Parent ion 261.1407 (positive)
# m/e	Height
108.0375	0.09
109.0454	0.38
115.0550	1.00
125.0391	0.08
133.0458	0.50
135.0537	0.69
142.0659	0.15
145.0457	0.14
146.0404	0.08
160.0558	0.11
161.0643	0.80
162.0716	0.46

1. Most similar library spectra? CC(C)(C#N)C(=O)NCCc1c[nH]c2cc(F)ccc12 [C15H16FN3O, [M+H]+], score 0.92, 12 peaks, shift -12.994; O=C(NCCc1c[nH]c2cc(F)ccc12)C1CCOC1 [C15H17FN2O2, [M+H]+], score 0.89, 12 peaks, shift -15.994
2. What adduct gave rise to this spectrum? [M+H]+
3. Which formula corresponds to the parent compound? C15H17FN2O
4. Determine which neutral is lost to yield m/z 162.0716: C5H9NO
5. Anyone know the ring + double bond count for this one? 8
6. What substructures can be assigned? amide, benzene ring, indole, aryl fluoride
7. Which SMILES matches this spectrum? CC1CC1C(=O)NCCc1c[nH]c2cc(F)ccc12
8. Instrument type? Bruker timsTOF Pro 2
9. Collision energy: 60 eV
